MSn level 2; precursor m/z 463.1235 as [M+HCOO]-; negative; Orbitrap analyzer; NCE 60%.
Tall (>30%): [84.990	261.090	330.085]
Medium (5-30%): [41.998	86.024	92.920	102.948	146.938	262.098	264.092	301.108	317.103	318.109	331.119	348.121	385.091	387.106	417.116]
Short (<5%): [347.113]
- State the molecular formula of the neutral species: C20H17F3N4O3
- Which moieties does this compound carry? amide; alcohol; aniline nitrogen; benzene ring; pyrimidine; trifluoromethyl
- Output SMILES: O=C(NCCO)c1cccc(-c2cc(Nc3ccc(OC(F)(F)F)cc3)ncn2)c1
- Identify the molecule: GNF-5
